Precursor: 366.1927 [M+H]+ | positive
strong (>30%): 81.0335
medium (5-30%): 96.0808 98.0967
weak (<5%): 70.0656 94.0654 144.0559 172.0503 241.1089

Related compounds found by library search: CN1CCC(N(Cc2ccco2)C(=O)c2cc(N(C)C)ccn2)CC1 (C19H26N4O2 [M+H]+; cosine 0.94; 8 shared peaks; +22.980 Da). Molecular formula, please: C20H23N5O2. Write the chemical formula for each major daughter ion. 98.0967 C6H12N+, 96.0808 C6H10N+, 81.0335 C5H5O+. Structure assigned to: N-[(furan-2-yl)methyl]-N-(1-methylpiperidin-4-yl)-6-(1H-pyrazol-1-yl)pyridine-2-carboxamide. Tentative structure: CN1CCC(N(Cc2ccco2)C(=O)c2cccc(-n3cccn3)n2)CC1. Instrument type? Bruker timsTOF Pro 2. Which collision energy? 40 eV. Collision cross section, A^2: 185.4.
